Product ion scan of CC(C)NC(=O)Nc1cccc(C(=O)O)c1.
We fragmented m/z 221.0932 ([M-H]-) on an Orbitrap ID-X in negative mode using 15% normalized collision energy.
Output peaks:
136.0399, 100; 221.0926, 24; 92.0502, 8; 177.1028, 6
